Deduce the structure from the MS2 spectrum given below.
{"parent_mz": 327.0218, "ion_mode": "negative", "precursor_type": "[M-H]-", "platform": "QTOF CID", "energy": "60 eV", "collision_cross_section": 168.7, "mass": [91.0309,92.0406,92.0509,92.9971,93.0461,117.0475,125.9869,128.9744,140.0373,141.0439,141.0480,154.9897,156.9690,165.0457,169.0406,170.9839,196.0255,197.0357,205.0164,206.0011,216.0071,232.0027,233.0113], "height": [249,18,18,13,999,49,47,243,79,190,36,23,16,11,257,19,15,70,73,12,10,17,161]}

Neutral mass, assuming [M-H]-: 327.0218 + 1.0073 = 328.0291 Da.
Formula: C13H13ClN2O4S, +1.9 ppm, RDBE 8 (one of 115 candidates at 10 ppm).
Fragments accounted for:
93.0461 C5H5N2-, loss of C8H7ClO4S
91.0309 C5H3N2-, loss of C8H9ClO4S
Which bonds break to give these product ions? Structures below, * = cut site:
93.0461 *Nc1cccnc1
91.0309 *Nc1cccnc1
We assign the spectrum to 4-chloro-2,5-dimethoxy-N-(pyridin-3-yl)benzene-1-sulfonamide, formula C13H13ClN2O4S, SMILES COc1cc(S(=O)(=O)Nc2cccnc2)c(OC)cc1Cl.
